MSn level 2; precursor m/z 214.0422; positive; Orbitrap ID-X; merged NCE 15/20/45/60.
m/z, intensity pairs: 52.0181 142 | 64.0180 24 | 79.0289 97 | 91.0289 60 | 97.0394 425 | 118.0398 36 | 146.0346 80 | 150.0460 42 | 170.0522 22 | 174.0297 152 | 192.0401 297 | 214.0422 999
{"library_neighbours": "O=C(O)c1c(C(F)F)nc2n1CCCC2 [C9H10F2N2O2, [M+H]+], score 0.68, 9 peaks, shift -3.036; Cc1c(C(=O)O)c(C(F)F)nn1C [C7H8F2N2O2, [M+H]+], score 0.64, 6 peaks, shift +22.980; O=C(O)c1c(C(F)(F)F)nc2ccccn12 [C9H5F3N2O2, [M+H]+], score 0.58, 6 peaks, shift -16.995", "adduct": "[M+H]+", "formula": "C8H5F2N3O2", "fragments": "174.0297 C8H4N3O2+; 150.0460 C7H5FN3+; 146.0346 C7H4N3O+; 118.0398 C6H4N3+", "smiles": "FC(F)c1nc2cnccn2c1C(=O)O", "name": "2-(difluoromethyl)imidazo[1,2-a]pyrazine-3-carboxylic acid"}
